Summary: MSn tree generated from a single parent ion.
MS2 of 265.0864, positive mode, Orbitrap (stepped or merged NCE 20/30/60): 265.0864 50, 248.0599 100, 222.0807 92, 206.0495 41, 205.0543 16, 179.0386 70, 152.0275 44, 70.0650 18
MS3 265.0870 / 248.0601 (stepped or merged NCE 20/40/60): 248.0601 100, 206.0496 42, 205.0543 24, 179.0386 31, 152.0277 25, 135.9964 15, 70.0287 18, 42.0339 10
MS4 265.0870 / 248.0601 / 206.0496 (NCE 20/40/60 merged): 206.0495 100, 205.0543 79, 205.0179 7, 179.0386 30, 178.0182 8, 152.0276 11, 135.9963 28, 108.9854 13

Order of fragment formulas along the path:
C10H13N6OS+, minus H3N gives C10H10N5OS+, minus C2H2O gives C8H8N5S+
{"adduct": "[M+H]+", "formula": "C10H12N6OS", "smiles": "C1CN(C(N)=O)CCN1c1ncnc2scnc12"}
